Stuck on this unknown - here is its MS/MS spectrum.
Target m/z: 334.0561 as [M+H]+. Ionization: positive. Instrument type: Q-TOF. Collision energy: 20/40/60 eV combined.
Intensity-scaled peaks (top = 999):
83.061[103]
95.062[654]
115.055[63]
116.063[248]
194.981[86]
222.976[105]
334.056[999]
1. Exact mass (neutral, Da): 333.0477
2. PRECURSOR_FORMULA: C15H17BrN3O+
3. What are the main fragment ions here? 222.976 C10H8BrO+, 194.981 C9H8Br+, 116.063 C9H8+, 115.055 C9H7+, 95.062 C5H7N2+, 83.061 C4H7N2+
4. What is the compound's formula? C15H16BrN3O
5. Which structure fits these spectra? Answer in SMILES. c1cc(C2(C(=O)NCc3ccnn3C)CC2)ccc1Br
